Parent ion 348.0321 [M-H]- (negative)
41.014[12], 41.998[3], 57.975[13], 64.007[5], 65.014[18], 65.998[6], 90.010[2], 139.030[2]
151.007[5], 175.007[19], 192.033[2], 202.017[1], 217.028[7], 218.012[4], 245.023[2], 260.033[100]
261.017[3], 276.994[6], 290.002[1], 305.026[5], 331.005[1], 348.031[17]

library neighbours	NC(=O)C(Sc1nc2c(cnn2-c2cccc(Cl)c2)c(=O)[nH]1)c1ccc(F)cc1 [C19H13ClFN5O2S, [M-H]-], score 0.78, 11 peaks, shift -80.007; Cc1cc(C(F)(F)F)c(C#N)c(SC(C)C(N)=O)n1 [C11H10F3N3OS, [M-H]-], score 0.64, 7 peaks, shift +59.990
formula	C14H12ClN5O2S
fragments	276.994 C11H6ClN4OS-; 217.028 C10H6ClN4-; 57.975 CNS-
class	Organoheterocyclic compounds > Azoles > Pyrazoles
smiles	n1c(SC(C)C(N)=O)[nH]c(=O)c2cnn(-c3cccc(Cl)c3)c12
name	HS38
instrument	Orbitrap ID-X, MSn scans merged into one pseudo-MS2
collision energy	merged NCE 20/30/40/60
